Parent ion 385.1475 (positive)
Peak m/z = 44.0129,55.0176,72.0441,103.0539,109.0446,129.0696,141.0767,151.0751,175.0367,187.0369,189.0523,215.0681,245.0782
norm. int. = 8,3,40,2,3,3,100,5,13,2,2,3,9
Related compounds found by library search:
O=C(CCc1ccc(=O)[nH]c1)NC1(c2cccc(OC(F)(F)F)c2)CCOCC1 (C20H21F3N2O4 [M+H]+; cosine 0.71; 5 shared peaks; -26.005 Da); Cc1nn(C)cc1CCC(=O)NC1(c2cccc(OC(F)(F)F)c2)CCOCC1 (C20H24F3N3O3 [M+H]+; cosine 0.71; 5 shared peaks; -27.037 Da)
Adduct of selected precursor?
[M+H]+
Calc. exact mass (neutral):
384.1409
Possible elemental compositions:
C14H23ClF6N2O (-0.2 ppm), C20H18F2N4O2 (+1.1 ppm), C13H26FN4O4PS (+1.5 ppm), C17H19F3N4O3 (-1.8 ppm); 64 CHNOPSFCl formulas within 5 ppm
What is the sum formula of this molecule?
C17H19F3N4O3
Assign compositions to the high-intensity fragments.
245.0782 C12H12F3O2+, 175.0367 C8H6F3O+, 141.0767 C5H9N4O+, 72.0441 C3H6NO+, 44.0129 CH2NO+
Structural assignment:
O=C(CCn1ccnn1)NC1(c2cccc(OC(F)(F)F)c2)CCOCC1
MS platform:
Orbitrap ID-X
Energy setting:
NCE 15/20/60 merged
